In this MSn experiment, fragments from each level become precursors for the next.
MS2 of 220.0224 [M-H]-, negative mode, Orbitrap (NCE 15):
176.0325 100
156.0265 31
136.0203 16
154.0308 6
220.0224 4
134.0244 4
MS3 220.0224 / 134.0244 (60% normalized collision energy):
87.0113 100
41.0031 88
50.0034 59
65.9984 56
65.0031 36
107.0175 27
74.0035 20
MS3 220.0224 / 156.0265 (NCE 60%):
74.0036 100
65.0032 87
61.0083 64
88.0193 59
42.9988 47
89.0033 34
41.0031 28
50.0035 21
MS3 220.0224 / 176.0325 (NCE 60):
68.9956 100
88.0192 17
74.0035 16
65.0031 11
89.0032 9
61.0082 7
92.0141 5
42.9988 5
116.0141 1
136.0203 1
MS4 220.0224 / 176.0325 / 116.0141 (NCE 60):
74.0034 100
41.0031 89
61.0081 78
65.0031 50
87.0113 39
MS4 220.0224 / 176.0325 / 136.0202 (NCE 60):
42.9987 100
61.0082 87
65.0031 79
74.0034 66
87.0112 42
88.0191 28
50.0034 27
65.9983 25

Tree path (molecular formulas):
C8H5F3NO3-, minus CHF3O gives C7H4NO2-
C8H5F3NO3-, minus CHFO2 gives C7H4F2NO-
C8H5F3NO3-, minus CO2 gives C7H5F3NO-, minus F3H3 gives C7H2NO-
C8H5F3NO3-, minus CO2 gives C7H5F3NO-, minus F2H2 gives C7H3FNO-
1. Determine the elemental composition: C8H6F3NO3
2. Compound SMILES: O=C(O)c1cccn(CC(F)(F)F)c1=O
